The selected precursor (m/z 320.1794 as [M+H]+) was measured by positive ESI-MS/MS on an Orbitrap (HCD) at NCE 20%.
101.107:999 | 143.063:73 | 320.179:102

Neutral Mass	319.1718
Candidate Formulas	C17H25N3OS (+0.9 ppm), C16H27ClFNO2 (+2.2 ppm), C15H27FNO3P (+2.7 ppm), C12H20F3N7 (-3.5 ppm); 12 CHNOPSFCl formulas within 5 ppm
Formula	C17H25N3OS
Fragments	143.063 C6H11N2S+, 101.107 C5H13N2+
Smiles	CN1CCN(C(=S)NC(=O)c2ccc(C(C)(C)C)cc2)CC1
